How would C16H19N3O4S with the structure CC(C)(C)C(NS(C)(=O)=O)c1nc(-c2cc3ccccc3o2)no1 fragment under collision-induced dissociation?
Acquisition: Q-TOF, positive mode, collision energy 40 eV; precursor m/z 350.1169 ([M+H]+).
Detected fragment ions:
69.0697 94
84.0808 476
86.0964 999
108.0113 226
118.0415 77
132.0444 64
158.0483 111
159.0554 189
164.0744 641
215.0692 437
Collision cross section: 180.3
